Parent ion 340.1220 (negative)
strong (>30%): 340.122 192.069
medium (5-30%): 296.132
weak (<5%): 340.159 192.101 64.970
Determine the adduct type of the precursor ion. [M-H]-. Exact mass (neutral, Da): 341.1297. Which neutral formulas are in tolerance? C16H23NO5S (-1.2 ppm), C17H16FN5O2 (+1.4 ppm), C13H21F2NO7 (+2.0 ppm), C9H20FN7O4S (+3.3 ppm); 25 CHNOPSFCl formulas within 5 ppm. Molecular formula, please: C16H23NO5S. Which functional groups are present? carboxylic acid; sulfonamide; benzene ring. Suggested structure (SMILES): c1(C(=O)O)cc(C)c(C)c(S(=O)(=O)N(C)CC2CCCOC2)c1. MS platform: Orbitrap ID-X. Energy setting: 20% (normalized).
